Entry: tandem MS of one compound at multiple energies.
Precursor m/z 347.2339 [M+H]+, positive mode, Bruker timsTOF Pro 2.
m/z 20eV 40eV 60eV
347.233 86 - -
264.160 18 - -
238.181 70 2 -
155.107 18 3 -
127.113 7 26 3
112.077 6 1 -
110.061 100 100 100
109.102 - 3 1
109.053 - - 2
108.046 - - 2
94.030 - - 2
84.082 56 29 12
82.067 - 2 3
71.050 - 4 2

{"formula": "C20H30N2O3", "smiles": "C1(C(C)C)OCCCC1C(=O)N1CCC(Oc2ccncc2C)CC1"}
